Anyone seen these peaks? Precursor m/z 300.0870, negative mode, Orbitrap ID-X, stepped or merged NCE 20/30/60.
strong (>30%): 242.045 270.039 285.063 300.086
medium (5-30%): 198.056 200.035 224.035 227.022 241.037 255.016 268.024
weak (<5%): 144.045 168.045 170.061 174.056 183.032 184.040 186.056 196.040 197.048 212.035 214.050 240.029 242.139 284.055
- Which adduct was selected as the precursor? [M-H]-
- Neutral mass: 301.0950
- Precursor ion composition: C16H14NO5-
- Interpreted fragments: 285.063 C15H11NO5-, 270.039 C14H8NO5-, 242.045 C13H8NO4-, 241.037 C13H7NO4-, 224.035 C13H6NO3-
- Calculated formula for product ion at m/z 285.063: C15H11NO5-
- Which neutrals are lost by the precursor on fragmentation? CH3 (a methyl radical) to 285.063
- Proposed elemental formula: C16H15NO5
- Double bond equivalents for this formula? 10
- What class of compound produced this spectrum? Benzoquinolines
- Where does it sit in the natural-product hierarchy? Alkaloids; Anthranilic acid alkaloids; Acridone alkaloids
- Substructures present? phenol; methoxy; benzene ring; pyridine
- Structure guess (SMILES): COc1cc2c(c(O)c1OC)c(=O)c1cccc(O)c1n2C
- What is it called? 1,5-dihydroxy-2,3-dimethoxy-10-methyl-9-acridone
- Associated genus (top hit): Glycosmis
